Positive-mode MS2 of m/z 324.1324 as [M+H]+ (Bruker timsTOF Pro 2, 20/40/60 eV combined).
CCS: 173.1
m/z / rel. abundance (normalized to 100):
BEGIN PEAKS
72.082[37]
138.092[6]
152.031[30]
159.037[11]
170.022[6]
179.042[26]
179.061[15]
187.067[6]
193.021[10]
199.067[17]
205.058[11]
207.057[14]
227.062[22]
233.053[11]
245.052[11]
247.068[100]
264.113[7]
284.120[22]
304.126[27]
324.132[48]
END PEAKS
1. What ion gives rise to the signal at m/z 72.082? C4H10N+
2. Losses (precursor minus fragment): FH (hydrogen fluoride) to 304.126
3. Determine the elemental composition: C16H16F3N3O
4. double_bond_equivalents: 9
5. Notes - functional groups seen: lactam; aniline nitrogen; nitrile; benzene ring; trifluoromethyl
6. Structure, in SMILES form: N#Cc1cc(NCC2CC(=O)N(C3CC3)C2)ccc1C(F)(F)F
